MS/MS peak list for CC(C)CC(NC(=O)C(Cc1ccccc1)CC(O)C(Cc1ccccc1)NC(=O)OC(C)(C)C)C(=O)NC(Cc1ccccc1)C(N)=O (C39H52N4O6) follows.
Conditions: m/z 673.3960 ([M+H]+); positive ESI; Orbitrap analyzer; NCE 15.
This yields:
INTENSE: 261.1603 278.1873. MODERATE: 233.1656 296.1660 409.2501 435.2296 453.2401 555.3355 573.3458. FAINT: 86.0963 165.1025 278.1558 407.2347.
